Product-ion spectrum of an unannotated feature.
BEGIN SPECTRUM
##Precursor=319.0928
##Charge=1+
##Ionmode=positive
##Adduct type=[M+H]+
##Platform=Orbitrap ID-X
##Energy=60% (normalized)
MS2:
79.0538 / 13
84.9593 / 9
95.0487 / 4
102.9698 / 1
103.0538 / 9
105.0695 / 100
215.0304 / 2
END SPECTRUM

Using [M+H]+, the arithmetic 319.0928 - 1.0073 gives 318.0855 Da for M.
formula_candidates=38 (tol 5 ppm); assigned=C16H18N2OS2; error=-1.7 ppm; rdbe=9
Explaining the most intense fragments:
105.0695 C8H9+, loss of C8H10N2OS2
103.0538 C8H7+, loss of C8H12N2OS2
79.0538 C6H7+, loss of C10H12N2OS2
The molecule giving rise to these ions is CSc1nc2c(c(=O)n1CCc1ccccc1)SC(C)C2 (C16H18N2OS2).
Any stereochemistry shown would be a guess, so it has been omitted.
